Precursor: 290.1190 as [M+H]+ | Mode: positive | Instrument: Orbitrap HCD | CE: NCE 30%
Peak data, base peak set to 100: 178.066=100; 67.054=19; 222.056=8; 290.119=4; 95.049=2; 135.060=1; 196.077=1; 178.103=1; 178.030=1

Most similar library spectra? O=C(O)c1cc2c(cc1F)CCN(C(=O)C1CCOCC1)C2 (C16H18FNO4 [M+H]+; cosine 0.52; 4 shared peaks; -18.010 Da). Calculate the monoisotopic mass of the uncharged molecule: 289.1114. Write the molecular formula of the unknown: C16H16FNO3. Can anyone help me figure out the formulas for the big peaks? 222.056 C11H9FNO3+; 178.066 C10H9FNO+; 67.054 C5H7+. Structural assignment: O=C(O)c1ccc(F)c2c1CN(C(=O)C1CC=CC1)CC2.
